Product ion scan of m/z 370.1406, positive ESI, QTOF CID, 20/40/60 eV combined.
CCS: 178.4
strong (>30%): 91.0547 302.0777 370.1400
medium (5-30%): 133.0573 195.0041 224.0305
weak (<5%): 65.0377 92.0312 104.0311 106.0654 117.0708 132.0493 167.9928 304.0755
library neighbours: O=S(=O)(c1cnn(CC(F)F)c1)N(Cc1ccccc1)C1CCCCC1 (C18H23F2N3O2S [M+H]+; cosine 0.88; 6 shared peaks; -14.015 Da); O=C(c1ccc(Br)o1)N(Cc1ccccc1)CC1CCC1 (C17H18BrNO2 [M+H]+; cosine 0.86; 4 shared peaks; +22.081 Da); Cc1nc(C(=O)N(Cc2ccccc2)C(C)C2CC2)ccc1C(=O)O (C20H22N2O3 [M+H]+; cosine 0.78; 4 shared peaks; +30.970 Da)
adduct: [M+H]+
formula: C17H21F2N3O2S
fragments: 302.0777 C12H14F2N3O2S+, 195.0041 C5H5F2N2O2S+, 133.0573 C5H7F2N2+, 132.0493 C5H10NOS+, 106.0654 C7H8N+, 91.0547 C7H7+
diagnostic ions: 91.0547 = benzyl/tropylium
rdbe: 8
smiles: CC(C1CC1)N(Cc1ccccc1)S(=O)(=O)c1cnn(CC(F)F)c1
